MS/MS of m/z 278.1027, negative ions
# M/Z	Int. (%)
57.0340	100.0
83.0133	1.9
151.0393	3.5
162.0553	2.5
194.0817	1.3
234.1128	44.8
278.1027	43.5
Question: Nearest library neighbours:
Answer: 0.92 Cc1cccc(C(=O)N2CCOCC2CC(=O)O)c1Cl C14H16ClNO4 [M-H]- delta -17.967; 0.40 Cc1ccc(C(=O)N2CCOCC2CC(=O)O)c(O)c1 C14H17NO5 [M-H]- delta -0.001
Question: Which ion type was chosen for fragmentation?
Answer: [M-H]-
Question: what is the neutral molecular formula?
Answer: C14H17NO5
Question: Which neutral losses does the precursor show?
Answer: CO2 (carbon dioxide) to 234.1128
Question: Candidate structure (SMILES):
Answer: COc1ccccc1C(=O)N1CCOCC1CC(=O)O
Question: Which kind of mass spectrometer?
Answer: Orbitrap ID-X
Question: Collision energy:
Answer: NCE 20
